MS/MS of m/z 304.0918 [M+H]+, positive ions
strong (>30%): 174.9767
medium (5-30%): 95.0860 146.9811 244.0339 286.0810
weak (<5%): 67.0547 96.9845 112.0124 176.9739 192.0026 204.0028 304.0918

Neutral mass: 303.0838. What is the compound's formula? C14H16ClF2NO2. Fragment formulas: 286.0810 C14H15ClF2NO+, 244.0339 C11H9ClF2NO+, 174.9767 C7H2ClF2O+. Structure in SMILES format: C1(CC(C)O)CCCN1C(=O)c1cc(F)c(Cl)cc1F. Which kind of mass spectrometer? Bruker timsTOF Pro 2. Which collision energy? stepped 20/40/60 eV. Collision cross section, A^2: 164.2.
